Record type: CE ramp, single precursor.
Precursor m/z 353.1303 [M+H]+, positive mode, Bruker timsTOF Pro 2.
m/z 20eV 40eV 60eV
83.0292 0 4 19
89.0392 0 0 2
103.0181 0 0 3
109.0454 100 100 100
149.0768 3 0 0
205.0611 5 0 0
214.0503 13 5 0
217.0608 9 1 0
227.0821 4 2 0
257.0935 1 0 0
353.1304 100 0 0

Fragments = 214.0503 C12H8NO3+, 109.0454 C7H6F+
Formula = C20H17FN2O3
Name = N-[(2-fluorophenyl)methyl]-N-methyl-1,3-dioxo-2-(prop-2-en-1-yl)-2,3-dihydro-1H-isoindole-5-carboxamide
Smiles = C=CCN1C(=O)c2ccc(C(=O)N(C)Cc3ccccc3F)cc2C1=O
